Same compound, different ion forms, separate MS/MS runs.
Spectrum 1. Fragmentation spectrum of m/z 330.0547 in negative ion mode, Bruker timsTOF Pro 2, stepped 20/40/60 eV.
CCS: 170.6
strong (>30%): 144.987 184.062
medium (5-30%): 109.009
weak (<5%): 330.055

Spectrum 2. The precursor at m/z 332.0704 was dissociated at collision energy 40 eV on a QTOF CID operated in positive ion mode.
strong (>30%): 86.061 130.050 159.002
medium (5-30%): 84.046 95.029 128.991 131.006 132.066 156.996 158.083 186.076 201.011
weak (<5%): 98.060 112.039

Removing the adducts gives 331.0620 from 330.0547 as [M-H]-; 331.0631 from 332.0704 as [M+H]+.
Formula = C14H15ClFNO5
Fragments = from the [M-H]- precursor, 184.062 C8H10NO4-; 144.987 C6H3ClFO-; 109.009 C6H2FO-
Smiles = O=C(O)C1CN(C(=O)CCOc2ccc(F)cc2Cl)CCO1
